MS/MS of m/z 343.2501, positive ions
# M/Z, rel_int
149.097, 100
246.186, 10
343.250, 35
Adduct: [M+H]+
Neutral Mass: 342.2420
Candidate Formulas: C12H32ClFN8 (+1.7 ppm), C20H30N4O (+2.5 ppm), C19H35ClN2O (-2.8 ppm), C15H30F4N4 (+6.3 ppm), C17H34N4OS (-7.3 ppm); 13 CHNOPSFCl formulas within 10 ppm
Formula: C20H30N4O
Fragments: 246.186 C16H24NO+, 149.097 C10H13O+
Smiles: COc1c(C)cc(CN2CCCC(Cn3nc(C)nc3C)C2)cc1C
Instrument: Bruker timsTOF Pro 2
Collision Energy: 20 eV
Ccs: 188.5
